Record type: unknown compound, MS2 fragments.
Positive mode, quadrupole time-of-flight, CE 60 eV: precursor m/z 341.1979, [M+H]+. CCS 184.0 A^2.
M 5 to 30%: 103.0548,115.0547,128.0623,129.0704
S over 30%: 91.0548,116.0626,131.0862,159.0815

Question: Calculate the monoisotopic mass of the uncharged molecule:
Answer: 340.1899
Question: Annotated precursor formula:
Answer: C19H25N4O2+
Question: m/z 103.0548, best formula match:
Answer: C8H7+
Question: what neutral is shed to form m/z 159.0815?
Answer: C8H14N4O
Question: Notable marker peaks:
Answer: 91.0548 = benzyl/tropylium
Question: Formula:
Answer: C19H24N4O2
Question: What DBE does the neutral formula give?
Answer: 10
Question: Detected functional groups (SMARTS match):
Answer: amide; benzene ring; morpholine
Question: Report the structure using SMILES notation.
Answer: CCn1cnnc1C1CN(C(=O)c2ccc3c(c2)CCCC3)CCO1
